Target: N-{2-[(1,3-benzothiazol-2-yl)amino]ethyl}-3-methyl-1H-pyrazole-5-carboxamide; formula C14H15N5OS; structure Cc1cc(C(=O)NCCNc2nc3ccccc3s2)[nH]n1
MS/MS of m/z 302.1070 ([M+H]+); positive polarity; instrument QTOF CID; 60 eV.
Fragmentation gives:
81.0450 <3>
108.0561 <100>
109.0111 <15>
109.0401 <67>
117.0577 <3>
124.0219 <3>
136.0216 <5>
150.0377 <7>
151.0337 <6>
152.0821 <4>
177.0491 <5>
Ion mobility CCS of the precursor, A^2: 169.8
